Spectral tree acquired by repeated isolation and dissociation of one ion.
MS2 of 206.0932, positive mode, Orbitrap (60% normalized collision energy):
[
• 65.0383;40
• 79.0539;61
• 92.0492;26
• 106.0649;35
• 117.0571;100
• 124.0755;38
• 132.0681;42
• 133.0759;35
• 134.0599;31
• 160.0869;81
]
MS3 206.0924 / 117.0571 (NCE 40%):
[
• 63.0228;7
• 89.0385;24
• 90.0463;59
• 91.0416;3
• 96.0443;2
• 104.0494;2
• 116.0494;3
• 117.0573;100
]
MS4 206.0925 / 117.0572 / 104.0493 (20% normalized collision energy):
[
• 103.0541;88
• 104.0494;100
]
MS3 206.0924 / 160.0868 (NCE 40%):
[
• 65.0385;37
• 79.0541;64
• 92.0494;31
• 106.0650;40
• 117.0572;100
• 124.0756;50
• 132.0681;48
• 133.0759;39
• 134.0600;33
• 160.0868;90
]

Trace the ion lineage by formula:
C10H12N3O2+, minus CH2O2 gives C9H10N3+
Q: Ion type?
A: [M+H]+
Q: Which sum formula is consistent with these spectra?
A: C10H11N3O2
Q: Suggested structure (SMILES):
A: c12cc(C)cnc1n(CC(=O)O)nc2C
